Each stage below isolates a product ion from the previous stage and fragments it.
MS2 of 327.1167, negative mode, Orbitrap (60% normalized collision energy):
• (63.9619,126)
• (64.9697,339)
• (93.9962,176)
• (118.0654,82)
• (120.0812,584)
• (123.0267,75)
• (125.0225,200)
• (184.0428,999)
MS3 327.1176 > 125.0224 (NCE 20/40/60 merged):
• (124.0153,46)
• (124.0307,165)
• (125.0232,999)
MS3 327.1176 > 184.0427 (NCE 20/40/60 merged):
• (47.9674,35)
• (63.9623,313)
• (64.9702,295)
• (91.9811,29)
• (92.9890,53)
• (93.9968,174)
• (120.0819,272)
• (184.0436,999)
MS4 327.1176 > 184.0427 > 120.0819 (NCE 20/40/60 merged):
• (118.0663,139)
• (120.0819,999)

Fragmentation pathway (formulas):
C18H19N2O2S- -(C10H9N)-> C8H10NO2S-
Question: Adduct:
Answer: [M-H]-
Question: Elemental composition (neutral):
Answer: C18H20N2O2S
Question: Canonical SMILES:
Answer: Cc1ccc(S(=O)(=O)N(C)CCc2c[nH]c3ccccc23)cc1
